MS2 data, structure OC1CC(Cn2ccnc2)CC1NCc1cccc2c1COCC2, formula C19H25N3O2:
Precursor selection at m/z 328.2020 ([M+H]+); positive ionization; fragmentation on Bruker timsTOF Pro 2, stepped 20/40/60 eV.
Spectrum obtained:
69.0457:5 77.0391:5 79.0550:3 91.0549:29 96.0814:4 103.0547:5 104.0622:4 105.0701:5 115.0547:5 117.0702:21 119.0860:35 129.0702:9 132.0573:4 147.0810:57 260.1651:60 328.2026:100
